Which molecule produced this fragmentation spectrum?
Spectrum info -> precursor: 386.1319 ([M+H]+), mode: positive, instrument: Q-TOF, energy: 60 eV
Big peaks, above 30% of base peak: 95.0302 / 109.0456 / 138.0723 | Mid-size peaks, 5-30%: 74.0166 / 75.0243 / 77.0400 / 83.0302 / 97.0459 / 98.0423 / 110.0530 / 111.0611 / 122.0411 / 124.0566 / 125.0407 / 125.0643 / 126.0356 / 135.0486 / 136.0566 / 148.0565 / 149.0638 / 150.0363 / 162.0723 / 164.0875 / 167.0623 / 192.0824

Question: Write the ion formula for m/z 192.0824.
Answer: C11H11FNO+
Question: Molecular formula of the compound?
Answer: C20H17F2N3O3
Question: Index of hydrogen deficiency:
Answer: 13
Question: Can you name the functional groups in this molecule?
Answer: lactam, benzene ring, aryl fluoride
Question: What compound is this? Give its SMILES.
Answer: n1c(COc2ccc(F)cc2)noc1C1CC(=O)N(c2ccc(F)c(C)c2)C1
